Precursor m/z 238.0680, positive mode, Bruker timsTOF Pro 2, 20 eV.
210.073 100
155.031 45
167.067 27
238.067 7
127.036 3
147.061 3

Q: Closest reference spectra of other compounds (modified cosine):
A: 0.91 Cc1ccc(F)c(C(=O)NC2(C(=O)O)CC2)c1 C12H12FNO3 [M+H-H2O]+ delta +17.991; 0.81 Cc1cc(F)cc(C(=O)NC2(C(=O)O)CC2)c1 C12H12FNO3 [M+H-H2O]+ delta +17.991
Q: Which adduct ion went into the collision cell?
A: [M+H-H2O]+
Q: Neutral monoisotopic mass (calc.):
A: 255.0707
Q: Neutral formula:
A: C12H11F2NO3
Q: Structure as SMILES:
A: Fc1cc(C)c(F)cc1C(=O)NC1(C(=O)O)CC1
